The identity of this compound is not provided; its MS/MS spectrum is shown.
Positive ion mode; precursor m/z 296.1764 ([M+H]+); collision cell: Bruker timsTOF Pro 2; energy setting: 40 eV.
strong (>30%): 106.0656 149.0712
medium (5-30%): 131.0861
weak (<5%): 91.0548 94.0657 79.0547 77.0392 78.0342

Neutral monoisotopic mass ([M+H]+): 296.1764 - 1.0073 = 295.1691 Da
Tolerance 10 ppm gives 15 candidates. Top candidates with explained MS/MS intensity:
C15H22FN3O2 -1.6 ppm, 100%
C18H21N3O +2.2 ppm, 100%
C16H26NO2P -3.4 ppm, 67%
C11H18FN9 +7.5 ppm, 100%
C15H25N3OS -9.2 ppm, 100%
C18H21N3O and C11H18FN9 tie on the fragments. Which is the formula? C18H21N3O (+2.2 ppm, RDBE 10).
Can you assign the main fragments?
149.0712 C8H9N2O+, loss of C10H13N
131.0861 C10H11+, loss of C8H11N3O
106.0656 C7H8N+, loss of C11H14N2O
94.0657 C6H8N+, loss of C12H14N2O
91.0548 C7H7+, loss of C11H15N3O; benzyl/tropylium
79.0547 C6H7+, loss of C12H15N3O
Substructures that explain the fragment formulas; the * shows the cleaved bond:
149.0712 *C(=O)NCc1cnccc1C
131.0861 *CC1CC1c1ccccc1
106.0656 *Cc1cnccc1C
94.0657 *c1cnccc1C
With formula C18H21N3O, the structure that explains the spectrum is Cc1ccncc1CNC(=O)NCC1CC1c1ccccc1.
